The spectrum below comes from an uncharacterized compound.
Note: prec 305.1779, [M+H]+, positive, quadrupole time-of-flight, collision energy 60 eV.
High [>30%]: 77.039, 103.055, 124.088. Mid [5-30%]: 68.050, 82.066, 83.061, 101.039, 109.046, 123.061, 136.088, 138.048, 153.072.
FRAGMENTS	153.072 C9H10FO+, 123.061 C8H8F+, 109.046 C7H6F+, 101.039 C8H5+, 77.039 C6H5+
FORMULA	C16H21FN4O
RDBE	8
GROUPS	methoxy, secondary amine, benzene ring, aryl fluoride
SMILES	COc1cccc(F)c1C(C)NCc1nnc(C2CC2)n1C
